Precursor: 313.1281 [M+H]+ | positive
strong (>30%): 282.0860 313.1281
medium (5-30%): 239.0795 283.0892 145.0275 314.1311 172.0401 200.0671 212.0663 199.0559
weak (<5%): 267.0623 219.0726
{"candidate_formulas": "C11H25ClN4S2 (-0.3 ppm), C10H21ClN4O5 (+2.5 ppm), C14H15F3N4O (+3.3 ppm), C12H21FO8 (-3.9 ppm); 43 CHNOPSFCl formulas within 10 ppm", "formula": "C14H15F3N4O", "groups": "urea; benzene ring; pyrazole; trifluoromethyl", "name": "1-{5-ethyl-1-[3-(trifluoromethyl)phenyl]-1H-pyrazol-4-yl}-3-methylurea", "smiles": "CCc1c(NC(=O)NC)cnn1-c1cccc(C(F)(F)F)c1", "instrument": "Bruker timsTOF Pro 2", "collision_energy": "20/40/60 eV combined", "ccs": "172.3"}
